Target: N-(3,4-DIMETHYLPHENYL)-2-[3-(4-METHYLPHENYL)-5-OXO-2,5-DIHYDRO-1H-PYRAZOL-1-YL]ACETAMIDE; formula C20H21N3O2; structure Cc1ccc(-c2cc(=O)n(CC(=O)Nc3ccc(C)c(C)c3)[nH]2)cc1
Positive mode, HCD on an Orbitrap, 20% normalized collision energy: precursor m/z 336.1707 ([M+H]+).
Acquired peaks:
122.0964|0.081;
160.0757|0.022;
187.0866|0.658;
215.0817|1.000;
336.1705|0.141
